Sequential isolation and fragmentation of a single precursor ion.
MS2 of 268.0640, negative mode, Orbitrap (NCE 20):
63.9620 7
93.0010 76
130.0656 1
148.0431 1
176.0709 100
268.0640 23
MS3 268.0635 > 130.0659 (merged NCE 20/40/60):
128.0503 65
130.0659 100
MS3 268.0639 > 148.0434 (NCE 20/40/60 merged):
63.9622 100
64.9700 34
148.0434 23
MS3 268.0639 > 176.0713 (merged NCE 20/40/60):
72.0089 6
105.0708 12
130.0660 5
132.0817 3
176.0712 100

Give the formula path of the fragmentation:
C12H14NO4S- -(C3H6O4S)-> C9H8N-
C12H14NO4S- -(C7H4O2)-> C5H10NO2S-
C12H14NO4S- -(C2H4O2S)-> C10H10NO2-
What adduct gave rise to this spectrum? [M-H]-. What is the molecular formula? C12H15NO4S. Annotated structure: CCS(=O)(=O)N1Cc2ccccc2CC1C(=O)O. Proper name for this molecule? 2-(ethanesulfonyl)-1,2,3,4-tetrahydroisoquinoline-3-carboxylic acid.
